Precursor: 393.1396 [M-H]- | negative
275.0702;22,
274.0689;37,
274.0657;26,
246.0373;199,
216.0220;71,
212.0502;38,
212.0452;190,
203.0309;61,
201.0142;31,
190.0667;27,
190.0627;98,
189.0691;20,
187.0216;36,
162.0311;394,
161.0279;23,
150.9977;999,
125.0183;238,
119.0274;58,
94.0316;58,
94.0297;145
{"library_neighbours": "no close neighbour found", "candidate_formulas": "C15H28Cl2N6S (-1.1 ppm), C21H22N4O2S (+1.3 ppm), C20H24ClFN2O3 (+2.4 ppm), C13H20F6N4O3 (+7.4 ppm); 142 CHNOPSFCl formulas within 10 ppm", "formula": "C21H22N4O2S", "fragments": "201.0142 C10H5N2OS-; 150.9977 C6H3N2OS-; 125.0183 C5H5N2S-; 94.0297 C5H4NO-", "smiles": "O(CC)c1ccc(C(=O)Nc2nc3c(s2)CN(Cc2ccccc2)CC3)cn1", "name": "N-{5-benzyl-4H,5H,6H,7H-[1,3]thiazolo[5,4-c]pyridin-2-yl}-6-ethoxypyridine-3-carboxamide", "instrument": "Bruker timsTOF Pro 2", "collision_energy": "60 eV", "ccs": "210.7"}
